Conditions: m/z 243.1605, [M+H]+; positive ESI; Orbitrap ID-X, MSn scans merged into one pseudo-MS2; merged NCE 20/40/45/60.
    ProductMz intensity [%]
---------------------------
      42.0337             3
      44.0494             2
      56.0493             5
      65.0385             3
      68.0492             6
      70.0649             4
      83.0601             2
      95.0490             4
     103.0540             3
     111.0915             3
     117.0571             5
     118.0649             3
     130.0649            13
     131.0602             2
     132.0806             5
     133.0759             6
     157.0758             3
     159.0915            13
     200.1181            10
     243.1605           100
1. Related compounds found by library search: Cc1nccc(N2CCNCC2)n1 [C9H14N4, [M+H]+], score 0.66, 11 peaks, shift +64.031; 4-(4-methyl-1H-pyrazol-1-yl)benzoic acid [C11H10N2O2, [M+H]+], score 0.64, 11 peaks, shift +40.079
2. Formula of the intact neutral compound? C14H18N4
3. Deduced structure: c1c(C)nn(-c2ccccc2)c1N1CCNCC1
